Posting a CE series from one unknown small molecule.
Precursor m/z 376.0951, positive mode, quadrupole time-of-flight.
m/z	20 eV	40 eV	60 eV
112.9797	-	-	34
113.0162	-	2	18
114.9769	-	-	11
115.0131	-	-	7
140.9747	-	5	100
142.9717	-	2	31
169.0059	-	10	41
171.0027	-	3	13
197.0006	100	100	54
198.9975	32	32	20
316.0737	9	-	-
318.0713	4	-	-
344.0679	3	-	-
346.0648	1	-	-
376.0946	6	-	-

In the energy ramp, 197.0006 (C9H6ClO3+) starts as the base peak and 140.9747 (C6H2ClO2+) ends as it.
Adduct: [M+H]+
Fragments: 197.0006 C9H6ClO3+, 169.0059 C8H6ClO2+, 140.9747 C6H2ClO2+, 113.0162 C6H6Cl+, 112.9797 C5H2ClO+
Formula: C19H18ClNO5
Smiles: COC(=O)C(Cc1ccccc1)NC(=O)c1cc(Cl)c2c(c1)OCCO2
